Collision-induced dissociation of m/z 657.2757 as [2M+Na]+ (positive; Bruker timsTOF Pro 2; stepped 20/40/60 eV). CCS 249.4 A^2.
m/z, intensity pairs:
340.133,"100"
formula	C18H20FNO3
